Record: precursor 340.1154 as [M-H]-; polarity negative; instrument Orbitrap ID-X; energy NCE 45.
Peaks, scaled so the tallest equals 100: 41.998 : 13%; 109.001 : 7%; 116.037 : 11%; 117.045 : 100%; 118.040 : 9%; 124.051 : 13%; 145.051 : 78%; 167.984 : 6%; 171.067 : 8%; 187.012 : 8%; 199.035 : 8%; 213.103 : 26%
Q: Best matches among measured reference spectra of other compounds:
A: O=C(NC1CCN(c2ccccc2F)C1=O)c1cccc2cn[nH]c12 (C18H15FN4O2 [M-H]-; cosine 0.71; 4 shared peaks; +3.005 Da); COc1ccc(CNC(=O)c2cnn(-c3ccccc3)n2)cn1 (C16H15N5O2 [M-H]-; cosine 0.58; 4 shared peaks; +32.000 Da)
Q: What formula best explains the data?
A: C15H15N7O3
Q: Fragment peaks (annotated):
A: 145.051 C7H5N4-; 124.051 C5H6N3O-; 41.998 CNO-
Q: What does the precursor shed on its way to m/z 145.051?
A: C8H9N3O3
